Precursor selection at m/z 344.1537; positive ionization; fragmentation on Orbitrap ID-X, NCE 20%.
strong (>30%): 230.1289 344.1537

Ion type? [M+H]+. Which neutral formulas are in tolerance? C16H23ClFN3O2 (+0.4 ppm), C17H21N5OS (-0.8 ppm), C14H28ClFNO3P (-4.4 ppm), C9H20ClF2N9O (+4.9 ppm); 24 CHNOPSFCl formulas within 5 ppm. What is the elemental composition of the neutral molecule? C17H21N5OS. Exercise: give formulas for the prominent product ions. 230.1289 C13H16N3O+. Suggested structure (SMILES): Cc1csc(NC(=O)C2CCCN(c3cc4c(nn3)CCC4)C2)n1.
